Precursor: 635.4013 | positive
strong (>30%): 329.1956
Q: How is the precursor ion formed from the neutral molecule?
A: [2M+Na]+
Q: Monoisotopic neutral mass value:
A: 306.2056
Q: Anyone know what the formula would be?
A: C16H26N4O2
Q: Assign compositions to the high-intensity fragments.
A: 329.1956 C16H26N4NaO2+
Q: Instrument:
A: Bruker timsTOF Pro 2
Q: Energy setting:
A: 20 eV
Q: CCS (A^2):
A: 251.2
